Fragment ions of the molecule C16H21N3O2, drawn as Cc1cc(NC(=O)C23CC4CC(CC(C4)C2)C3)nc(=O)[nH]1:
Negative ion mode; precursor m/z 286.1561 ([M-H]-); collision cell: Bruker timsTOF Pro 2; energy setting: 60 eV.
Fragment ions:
BEGIN PEAKS
(178.124, 19)
(202.124, 4)
(203.119, 100)
(243.150, 18)
(286.155, 3)
END PEAKS
